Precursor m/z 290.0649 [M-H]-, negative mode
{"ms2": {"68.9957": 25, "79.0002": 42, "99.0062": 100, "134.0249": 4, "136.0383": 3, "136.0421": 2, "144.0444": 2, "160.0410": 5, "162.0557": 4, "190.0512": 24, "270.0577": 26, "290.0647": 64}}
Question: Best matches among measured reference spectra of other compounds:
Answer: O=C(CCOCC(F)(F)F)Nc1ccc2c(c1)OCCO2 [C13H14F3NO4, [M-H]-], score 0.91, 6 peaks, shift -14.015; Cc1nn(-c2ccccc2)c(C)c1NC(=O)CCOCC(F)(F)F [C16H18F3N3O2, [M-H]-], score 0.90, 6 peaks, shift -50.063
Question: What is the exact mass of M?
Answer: 291.0718
Question: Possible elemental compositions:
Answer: C8H18ClNO8 (+0.3 ppm), C12H12F3NO4 (+1.1 ppm), C10H14F5NOS (+1.9 ppm), C9H13F4NO5 (-2.8 ppm), C13H13F4NS (+5.8 ppm); 44 CHNOPSFCl formulas within 10 ppm
Question: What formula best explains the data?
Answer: C12H12F3NO4
Question: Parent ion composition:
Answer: C12H11F3NO4-
Question: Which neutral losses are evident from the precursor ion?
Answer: FH (hydrogen fluoride) to 270.0577
Question: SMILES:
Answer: O=C(CCOCC(F)(F)F)Nc1ccc2c(c1)OCO2
Question: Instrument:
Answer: Bruker timsTOF Pro 2
Question: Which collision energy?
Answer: 20 eV
Question: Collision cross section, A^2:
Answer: 162.0
